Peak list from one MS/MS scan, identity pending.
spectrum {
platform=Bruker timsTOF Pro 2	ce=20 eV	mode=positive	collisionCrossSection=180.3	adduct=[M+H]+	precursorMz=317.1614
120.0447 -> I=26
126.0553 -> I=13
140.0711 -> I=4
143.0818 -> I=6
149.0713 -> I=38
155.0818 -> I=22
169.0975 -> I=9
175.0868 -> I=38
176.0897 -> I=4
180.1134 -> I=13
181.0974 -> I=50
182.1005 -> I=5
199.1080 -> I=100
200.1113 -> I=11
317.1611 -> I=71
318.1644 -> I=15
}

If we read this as [M+H]+, the neutral should be 317.1614 - 1.0073 = 316.1541 Da.
Exam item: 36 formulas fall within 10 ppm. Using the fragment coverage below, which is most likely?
C13H21FN4O4 -1.8 ppm, 79%
C16H20N4O3 +1.8 ppm, 90%
C13H24N4O3S -8.8 ppm, 81%
Going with C16H20N4O3 here - most fragments fit it, +1.8 ppm off, RDBE 9.
Given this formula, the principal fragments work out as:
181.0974 C9H13N2O2+, loss of C7H8N2O
180.1134 C9H14N3O+, loss of C7H7NO2
175.0868 C10H11N2O+, loss of C6H10N2O2
169.0975 C8H13N2O2+, loss of C8H8N2O
155.0818 C7H11N2O2+, loss of C9H10N2O
149.0713 C8H9N2O+, loss of C8H12N2O2
143.0818 C6H11N2O2+, loss of C10H10N2O
126.0553 C6H8NO2+, loss of C10H13N3O
120.0447 C7H6NO+, loss of C9H15N3O2
Product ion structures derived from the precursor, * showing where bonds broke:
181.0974 *CC(C*)N1CC(C(=O)NC)CC1=O
175.0868 *C1CN(C(=O)c2cncc(C)c2)C1
155.0818 *C(*)N1CC(C(=O)NC)CC1=O
143.0818 *N1CC(C(=O)NC)CC1=O
Everything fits N-methyl-1-[1-(5-methylpyridine-3-carbonyl)azetidin-3-yl]-5-oxopyrrolidine-3-carboxamide, C16H20N4O3, SMILES CNC(=O)C1CC(=O)N(C2CN(C(=O)c3cncc(C)c3)C2)C1.
Be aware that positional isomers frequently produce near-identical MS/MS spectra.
